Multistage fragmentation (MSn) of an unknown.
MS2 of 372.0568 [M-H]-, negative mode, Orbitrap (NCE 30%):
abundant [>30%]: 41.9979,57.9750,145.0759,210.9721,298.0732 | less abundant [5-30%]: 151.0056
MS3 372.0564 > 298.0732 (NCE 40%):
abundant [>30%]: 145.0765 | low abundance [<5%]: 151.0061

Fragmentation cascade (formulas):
C18H15ClN3O2S- -(C2H2OS)-> C16H13ClN3O-
Question: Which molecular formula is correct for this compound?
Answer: C18H16ClN3O2S
Question: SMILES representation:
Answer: Cc1ccc(C)c(N2C(=O)CSC2=NNC(=O)c2ccccc2Cl)c1
